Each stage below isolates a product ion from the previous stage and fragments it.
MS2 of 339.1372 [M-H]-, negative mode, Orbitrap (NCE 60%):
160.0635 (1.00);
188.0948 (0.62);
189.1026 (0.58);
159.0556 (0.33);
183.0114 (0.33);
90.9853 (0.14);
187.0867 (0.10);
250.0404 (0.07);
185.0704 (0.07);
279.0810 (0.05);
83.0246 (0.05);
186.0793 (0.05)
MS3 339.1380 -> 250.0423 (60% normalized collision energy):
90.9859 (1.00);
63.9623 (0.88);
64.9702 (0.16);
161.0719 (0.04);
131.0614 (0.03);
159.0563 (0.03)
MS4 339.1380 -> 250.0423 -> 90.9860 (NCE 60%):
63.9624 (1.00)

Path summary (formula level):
C16H23N2O4S- -(C5H13O)-> C11H10N2O3S- -(C9H7N2O)-> C2H3O2S-
formula	C16H24N2O4S
smiles	CCN1C(=O)CCc2cc(NS(=O)(=O)CCOC(C)C)ccc21
